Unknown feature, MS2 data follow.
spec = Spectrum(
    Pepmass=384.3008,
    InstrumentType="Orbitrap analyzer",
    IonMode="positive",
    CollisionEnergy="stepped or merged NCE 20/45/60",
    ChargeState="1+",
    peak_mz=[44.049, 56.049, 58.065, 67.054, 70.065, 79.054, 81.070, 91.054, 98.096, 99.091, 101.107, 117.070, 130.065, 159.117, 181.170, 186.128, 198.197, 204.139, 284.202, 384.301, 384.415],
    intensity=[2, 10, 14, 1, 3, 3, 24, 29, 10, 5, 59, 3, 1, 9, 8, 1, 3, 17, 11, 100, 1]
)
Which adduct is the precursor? [M+H]+
Neutral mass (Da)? 383.2937
Q: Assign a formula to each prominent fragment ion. 204.139 C13H18NO+, 101.107 C5H13N2+, 91.054 C7H7+, 81.070 C6H9+, 58.065 C3H8N+
What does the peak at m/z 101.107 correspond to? C5H13N2+
Q: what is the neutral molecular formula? C24H37N3O
Annotated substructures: amide, tertiary amine, benzene ring, piperazine
Resolved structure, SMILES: CN1CCN(C2CCC(NC(=O)C3CCC(c4ccccc4)CC3)CC2)CC1
